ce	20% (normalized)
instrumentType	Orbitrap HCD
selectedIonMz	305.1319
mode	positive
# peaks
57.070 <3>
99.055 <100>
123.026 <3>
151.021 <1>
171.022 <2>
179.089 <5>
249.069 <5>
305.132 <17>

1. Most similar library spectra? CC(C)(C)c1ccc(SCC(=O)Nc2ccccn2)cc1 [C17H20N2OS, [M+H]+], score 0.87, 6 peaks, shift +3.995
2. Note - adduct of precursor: [M+H]+
3. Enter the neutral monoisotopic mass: 304.1245
4. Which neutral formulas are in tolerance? C16H20N2O2S (+0.2 ppm), C14H22FO4P (+2.1 ppm), C11H23F3N2S2 (-2.8 ppm), C10H23Cl2FN4O (+4.4 ppm); 21 CHNOPSFCl formulas within 5 ppm
5. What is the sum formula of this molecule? C16H20N2O2S
6. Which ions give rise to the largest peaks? 249.069 C12H13N2O2S+; 179.089 C11H15S+; 99.055 C4H7N2O+
7. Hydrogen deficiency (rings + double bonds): 8
8. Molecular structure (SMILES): Cc1cc(NC(=O)CSc2ccc(C(C)(C)C)cc2)no1
